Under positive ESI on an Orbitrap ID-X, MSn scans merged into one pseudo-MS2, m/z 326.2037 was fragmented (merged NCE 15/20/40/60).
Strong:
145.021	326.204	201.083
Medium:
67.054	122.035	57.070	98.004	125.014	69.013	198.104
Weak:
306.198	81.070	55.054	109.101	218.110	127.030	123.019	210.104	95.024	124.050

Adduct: [M+H-H2O]+
Formula: C17H27F2N3O2
Smiles: n1cc(C(=O)NCC2(O)CCCCCC2)c(C(F)F)n1CC(C)C
